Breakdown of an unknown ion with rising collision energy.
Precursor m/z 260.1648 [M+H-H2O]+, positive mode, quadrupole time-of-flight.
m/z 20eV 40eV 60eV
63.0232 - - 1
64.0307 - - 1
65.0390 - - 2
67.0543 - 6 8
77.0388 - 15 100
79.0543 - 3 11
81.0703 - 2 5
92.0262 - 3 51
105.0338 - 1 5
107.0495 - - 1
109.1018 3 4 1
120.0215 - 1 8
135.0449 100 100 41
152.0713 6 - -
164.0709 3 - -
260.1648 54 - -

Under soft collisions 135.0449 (C8H7O2+) leads; under hard collisions 77.0388 (C6H5+) leads.
Major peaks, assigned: 135.0449 C8H7O2+; 92.0262 C6H4O+; 79.0543 C6H7+; 77.0388 C6H5+
Formula: C16H23NO3
Putative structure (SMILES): COc1ccccc1C(=O)NCC1(O)CCCCCC1
